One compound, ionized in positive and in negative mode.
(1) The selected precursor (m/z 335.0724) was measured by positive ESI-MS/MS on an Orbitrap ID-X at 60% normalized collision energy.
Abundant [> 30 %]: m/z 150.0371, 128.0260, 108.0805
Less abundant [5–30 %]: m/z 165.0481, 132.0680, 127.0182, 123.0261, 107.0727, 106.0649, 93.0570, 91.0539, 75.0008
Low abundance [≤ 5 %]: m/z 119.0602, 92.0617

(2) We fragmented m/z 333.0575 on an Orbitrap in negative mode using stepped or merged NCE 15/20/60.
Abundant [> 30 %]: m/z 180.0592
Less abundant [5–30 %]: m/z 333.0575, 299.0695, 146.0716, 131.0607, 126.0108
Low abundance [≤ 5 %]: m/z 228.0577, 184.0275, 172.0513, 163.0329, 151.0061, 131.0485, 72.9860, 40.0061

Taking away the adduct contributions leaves 334.0651 from 335.0724 as [M+H]+; 334.0648 from 333.0575 as [M-H]-.
Formula: C15H15ClN4OS
Fragments: from the [M-H]- precursor, 184.0275 C7H7ClN3O-, 126.0108 C6H5ClN-, 72.9860 CHN2S-
Smiles: Cc1ccc(NC(=S)NNC(=O)Nc2ccc(Cl)cc2)cc1
